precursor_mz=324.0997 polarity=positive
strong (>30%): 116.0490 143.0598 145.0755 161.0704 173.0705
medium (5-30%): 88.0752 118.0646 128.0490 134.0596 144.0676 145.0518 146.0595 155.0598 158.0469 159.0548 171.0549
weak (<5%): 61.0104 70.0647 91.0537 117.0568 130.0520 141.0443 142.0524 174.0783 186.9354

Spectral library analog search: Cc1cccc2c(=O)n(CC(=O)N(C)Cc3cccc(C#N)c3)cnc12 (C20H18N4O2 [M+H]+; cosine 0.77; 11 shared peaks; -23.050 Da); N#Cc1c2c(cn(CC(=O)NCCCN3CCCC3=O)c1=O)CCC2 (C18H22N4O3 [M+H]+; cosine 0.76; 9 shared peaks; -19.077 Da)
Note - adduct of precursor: [M+H]+
Based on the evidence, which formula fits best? C14H17N3O4S
Double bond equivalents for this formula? 8
What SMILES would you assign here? COc1ccc2cccc(NS(=O)(=O)N3CCOCC3)c2n1
Instrument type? Orbitrap ID-X
CE: NCE 60
